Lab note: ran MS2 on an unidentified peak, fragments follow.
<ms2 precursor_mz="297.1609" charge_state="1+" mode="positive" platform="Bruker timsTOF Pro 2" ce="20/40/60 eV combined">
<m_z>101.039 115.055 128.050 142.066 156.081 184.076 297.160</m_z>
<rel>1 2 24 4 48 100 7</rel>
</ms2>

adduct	[M+H]+
neutral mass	296.1525
precursor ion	C18H21N2O2+
formula	C18H20N2O2
smiles	O=C(CCc1ccc2ccccc2n1)N1CC(O)C2(CC2)C1
